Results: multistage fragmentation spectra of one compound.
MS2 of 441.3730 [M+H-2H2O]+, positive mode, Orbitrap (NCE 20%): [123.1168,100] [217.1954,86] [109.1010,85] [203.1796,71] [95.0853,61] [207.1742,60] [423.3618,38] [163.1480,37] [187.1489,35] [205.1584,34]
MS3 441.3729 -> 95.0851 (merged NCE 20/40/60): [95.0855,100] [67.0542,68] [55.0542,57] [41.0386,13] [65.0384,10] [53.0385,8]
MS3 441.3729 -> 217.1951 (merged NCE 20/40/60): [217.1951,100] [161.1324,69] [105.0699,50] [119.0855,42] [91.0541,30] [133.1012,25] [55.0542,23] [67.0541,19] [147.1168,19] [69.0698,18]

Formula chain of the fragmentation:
C30H49O2+ -(C23H38O2)-> C7H11+
C30H49O2+ -(C14H24O2)-> C16H25+
- Chemical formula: C30H52O4
- Compound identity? Protopanaxatriol
- SMILES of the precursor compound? CC(C)=CCCC(C)(O)C1CCC2(C)C1C(O)CC1C3(C)CCC(O)C(C)(C)C3C(O)CC12C
